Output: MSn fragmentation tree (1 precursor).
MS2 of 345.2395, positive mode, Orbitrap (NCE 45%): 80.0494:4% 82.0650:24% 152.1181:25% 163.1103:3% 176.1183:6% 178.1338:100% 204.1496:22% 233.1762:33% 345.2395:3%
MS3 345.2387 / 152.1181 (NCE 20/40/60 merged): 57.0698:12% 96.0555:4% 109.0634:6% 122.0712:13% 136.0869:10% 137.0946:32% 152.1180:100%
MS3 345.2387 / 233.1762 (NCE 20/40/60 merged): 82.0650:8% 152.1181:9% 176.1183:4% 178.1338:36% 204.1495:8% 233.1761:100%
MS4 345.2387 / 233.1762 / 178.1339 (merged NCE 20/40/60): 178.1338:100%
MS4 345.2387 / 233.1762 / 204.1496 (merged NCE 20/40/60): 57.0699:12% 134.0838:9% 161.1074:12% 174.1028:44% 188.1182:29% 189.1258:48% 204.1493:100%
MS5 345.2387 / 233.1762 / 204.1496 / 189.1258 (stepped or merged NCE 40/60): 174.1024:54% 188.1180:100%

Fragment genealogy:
C18H29N6O+, minus C10H15N3O gives C8H14N3+
C18H29N6O+, minus C5H8N2O gives C13H21N4+, minus C3H5N gives C10H16N3+
C18H29N6O+, minus C5H8N2O gives C13H21N4+, minus CH3N gives C12H18N3+, minus CH3 gives C11H15N3+
Note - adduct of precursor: [M+H]+. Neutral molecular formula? C18H28N6O. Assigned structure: CC(C)c1noc(CN2CCN(c3ccc(C(C)(C)C)nn3)CC2)n1.
